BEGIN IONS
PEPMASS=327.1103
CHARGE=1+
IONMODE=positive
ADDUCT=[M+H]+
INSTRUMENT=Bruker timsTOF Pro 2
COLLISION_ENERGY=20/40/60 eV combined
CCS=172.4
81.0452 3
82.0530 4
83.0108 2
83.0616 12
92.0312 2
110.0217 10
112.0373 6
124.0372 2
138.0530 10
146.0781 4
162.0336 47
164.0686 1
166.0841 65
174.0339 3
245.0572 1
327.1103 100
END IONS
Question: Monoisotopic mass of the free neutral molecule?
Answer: 326.1024
Question: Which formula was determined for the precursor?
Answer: C11H18F3N4O2S+
Question: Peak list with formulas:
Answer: 166.0841 C7H11F3N+, 162.0336 C4H8N3O2S+, 146.0781 C7H10F2N+, 138.0530 C5H7F3N+, 112.0373 C3H5F3N+, 110.0217 C3H3F3N+, 83.0616 C4H7N2+, 82.0530 C4H6N2+
Question: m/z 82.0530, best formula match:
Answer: C4H6N2+
Question: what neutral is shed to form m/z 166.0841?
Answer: C4H7N3O2S
Question: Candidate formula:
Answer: C11H17F3N4O2S
Question: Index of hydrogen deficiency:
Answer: 4
Question: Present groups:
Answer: tertiary amine; sulfonamide; piperidine; imidazole; trifluoromethyl
Question: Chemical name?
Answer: 1-methyl-N-[1-(2,2,2-trifluoroethyl)piperidin-4-yl]-1H-imidazole-4-sulfonamide
Question: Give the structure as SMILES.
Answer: Cn1cnc(S(=O)(=O)NC2CCN(CC(F)(F)F)CC2)c1
